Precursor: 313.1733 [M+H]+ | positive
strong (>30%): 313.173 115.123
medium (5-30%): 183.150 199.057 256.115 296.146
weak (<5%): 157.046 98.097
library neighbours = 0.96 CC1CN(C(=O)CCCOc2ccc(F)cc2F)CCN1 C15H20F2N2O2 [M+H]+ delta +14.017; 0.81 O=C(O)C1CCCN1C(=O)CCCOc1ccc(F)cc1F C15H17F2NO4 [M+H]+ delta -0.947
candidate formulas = C9H22F2N8S (+1.3 ppm), C16H22F2N2O2 (+3.5 ppm), C10H25ClN6O3 (-5.3 ppm), C11H25FN4O3S (+9.2 ppm); 28 CHNOPSFCl formulas within 10 ppm
formula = C16H22F2N2O2
rdbe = 6
smiles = CC1CN(C(=O)CCCOc2ccc(F)cc2F)CC(C)N1
instrument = Bruker timsTOF Pro 2
collision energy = 20 eV
ccs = 166.6
